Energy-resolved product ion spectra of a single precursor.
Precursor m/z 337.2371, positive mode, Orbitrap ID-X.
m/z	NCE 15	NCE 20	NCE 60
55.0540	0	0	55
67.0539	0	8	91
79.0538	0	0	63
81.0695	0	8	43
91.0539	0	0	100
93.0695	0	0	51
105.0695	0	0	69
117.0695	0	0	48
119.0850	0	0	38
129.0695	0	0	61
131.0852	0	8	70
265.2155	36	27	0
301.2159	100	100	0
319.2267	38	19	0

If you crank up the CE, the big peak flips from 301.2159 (C20H29O2+) to 91.0539 (C7H7+).
1. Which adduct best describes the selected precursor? [M+H-H2O]+
2. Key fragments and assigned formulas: 319.2267 C20H31O3+; 301.2159 C20H29O2+; 265.2155 C17H29O2+; 131.0852 C10H11+; 129.0695 C10H9+; 119.0850 C9H11+; 117.0695 C9H9+; 105.0695 C8H9+
3. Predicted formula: C20H34O5
4. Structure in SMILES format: CCCCCC(O)C=CC1C(O)CC(O)C1CC=CCCCC(=O)O
5. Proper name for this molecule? (Z)-7-[(1R,3R,5S)-3,5-dihydroxy-2-[(E,3S)-3-hydroxyoct-1-enyl]cyclopentyl]hept-5-enoic acid
